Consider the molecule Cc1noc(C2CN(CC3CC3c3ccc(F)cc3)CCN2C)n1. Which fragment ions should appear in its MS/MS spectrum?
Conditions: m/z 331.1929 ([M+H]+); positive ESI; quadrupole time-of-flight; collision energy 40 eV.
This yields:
99.092	4
109.045	89
121.046	3
128.063	4
129.071	15
134.053	15
147.061	10
149.077	100
